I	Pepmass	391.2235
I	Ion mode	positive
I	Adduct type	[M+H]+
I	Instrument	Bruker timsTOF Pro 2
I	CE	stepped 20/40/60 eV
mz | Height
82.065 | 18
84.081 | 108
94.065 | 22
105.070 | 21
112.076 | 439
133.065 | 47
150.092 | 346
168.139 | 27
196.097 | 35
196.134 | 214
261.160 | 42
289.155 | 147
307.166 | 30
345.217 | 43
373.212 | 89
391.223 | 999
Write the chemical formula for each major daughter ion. 196.134 C11H18NO2+; 150.092 C9H12NO+; 112.076 C6H10NO+
Is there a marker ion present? 84.081 = tetrahydropyridinium (piperidine type)
Neutral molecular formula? C21H30N2O5
Suggested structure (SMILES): CC(C)(C)C(=O)N1CCC(C(=O)NC(C)(COc2ccccc2)C(=O)O)CC1
Which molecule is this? 2-{[1-(2,2-dimethylpropanoyl)piperidin-4-yl]formamido}-2-methyl-3-phenoxypropanoic acid
